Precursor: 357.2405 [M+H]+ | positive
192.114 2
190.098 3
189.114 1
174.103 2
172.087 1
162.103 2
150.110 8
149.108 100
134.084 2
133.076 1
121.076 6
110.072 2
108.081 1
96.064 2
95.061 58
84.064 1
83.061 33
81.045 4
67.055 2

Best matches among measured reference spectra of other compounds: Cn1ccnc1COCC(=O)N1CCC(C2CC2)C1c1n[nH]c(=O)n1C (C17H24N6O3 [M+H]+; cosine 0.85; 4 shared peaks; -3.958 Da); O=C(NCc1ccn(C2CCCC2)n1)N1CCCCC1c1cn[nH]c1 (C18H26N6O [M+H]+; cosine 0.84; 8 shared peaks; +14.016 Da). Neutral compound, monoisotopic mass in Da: 356.2325. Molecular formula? C19H28N6O. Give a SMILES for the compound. c1cc(CNCC2CCC(c3nc(C4CC4)n[nH]3)O2)n(CC2CCC2)n1. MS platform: Bruker timsTOF Pro 2. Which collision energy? 40 eV. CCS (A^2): 186.7.
